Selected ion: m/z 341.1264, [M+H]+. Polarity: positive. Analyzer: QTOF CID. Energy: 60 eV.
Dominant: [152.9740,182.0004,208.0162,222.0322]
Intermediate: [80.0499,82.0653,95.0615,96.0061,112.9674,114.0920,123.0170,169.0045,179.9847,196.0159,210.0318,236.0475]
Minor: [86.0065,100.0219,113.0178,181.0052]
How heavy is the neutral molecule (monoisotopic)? 340.1181. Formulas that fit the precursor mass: C12H19F3N4O2S (+3.1 ppm), C11H18F6N2O3 (-8.9 ppm), C10H19F2N6O3P (-9.7 ppm); 71 CHNOPSFCl formulas within 10 ppm. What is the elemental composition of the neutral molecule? C12H19F3N4O2S. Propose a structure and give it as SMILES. C1CCN(CC(OC)OC)CCN1c1nnc(C(F)(F)F)s1.
